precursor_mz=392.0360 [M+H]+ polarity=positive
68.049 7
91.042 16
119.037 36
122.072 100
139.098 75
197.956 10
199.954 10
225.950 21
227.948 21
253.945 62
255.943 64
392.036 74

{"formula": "C15H14BrN5O3", "fragments": "253.945 C9H5BrNO3+, 139.098 C6H11N4+, 122.072 C6H8N3+", "groups": "amide, lactam, benzene ring, aryl bromide", "smiles": "O=C1COc2cc(Br)cc(C(=O)NCc3nc(C4CC4)n[nH]3)c2N1", "instrument": "Bruker timsTOF Pro 2", "collision_energy": "stepped 20/40/60 eV", "ccs": "187.1"}
